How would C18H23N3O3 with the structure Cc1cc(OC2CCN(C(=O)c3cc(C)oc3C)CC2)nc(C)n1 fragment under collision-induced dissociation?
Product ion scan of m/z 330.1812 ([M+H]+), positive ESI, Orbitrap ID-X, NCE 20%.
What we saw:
330.181 20
247.107 19
220.097 13
206.117 100
125.070 40
123.043 88
110.060 4
